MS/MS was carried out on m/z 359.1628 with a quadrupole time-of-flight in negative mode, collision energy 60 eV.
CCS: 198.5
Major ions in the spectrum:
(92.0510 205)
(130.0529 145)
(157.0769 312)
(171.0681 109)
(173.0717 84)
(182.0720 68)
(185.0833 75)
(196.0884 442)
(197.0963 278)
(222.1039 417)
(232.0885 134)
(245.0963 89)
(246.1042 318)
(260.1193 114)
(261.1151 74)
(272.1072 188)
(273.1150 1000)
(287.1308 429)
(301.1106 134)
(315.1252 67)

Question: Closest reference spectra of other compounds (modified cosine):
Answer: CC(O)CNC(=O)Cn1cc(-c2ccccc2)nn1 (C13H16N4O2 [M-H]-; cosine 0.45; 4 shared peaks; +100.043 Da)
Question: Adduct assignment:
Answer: [M-H]-
Question: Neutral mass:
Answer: 360.1699
Question: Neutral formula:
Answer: C20H20N6O
Question: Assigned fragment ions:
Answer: 287.1308 C18H15N4-, 273.1150 C17H13N4-, 196.0884 C12H10N3-, 182.0720 C11H8N3-, 130.0529 C8H6N2-, 92.0510 C6H6N-
Question: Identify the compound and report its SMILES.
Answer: CC(=O)Nc1ccc(Nc2cc(C)nc3c4c(C)cc(C)nc4nn23)cc1
